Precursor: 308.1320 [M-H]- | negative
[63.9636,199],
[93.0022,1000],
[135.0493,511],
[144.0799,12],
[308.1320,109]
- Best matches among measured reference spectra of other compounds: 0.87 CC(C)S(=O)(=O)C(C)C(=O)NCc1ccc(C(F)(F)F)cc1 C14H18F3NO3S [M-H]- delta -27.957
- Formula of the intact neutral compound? C16H23NO3S
- Tentative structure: CCCS(=O)(=O)C(C)C(=O)NCC1(c2ccccc2)CC1
- Which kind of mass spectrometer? Bruker timsTOF Pro 2
- Energy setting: stepped 20/40/60 eV
- Collision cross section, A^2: 175.3
